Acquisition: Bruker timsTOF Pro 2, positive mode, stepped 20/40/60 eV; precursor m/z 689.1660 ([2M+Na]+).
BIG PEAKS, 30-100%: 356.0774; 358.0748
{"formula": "C16H16ClN3O3"}
